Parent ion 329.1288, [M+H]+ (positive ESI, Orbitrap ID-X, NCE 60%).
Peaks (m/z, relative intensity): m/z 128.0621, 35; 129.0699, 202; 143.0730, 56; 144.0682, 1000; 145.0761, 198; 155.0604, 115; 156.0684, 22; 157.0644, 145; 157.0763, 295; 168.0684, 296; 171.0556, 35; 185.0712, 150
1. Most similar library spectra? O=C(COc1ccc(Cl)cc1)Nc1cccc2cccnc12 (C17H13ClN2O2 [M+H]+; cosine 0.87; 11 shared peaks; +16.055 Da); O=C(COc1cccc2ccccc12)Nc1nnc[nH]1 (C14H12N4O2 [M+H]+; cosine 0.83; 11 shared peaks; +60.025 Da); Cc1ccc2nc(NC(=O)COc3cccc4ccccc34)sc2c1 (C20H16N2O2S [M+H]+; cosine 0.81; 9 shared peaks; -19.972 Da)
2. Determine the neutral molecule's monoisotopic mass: 328.1212
3. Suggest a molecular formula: C21H16N2O2
4. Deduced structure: O=C(COc1cccc2ccccc12)Nc1cccc2cccnc12
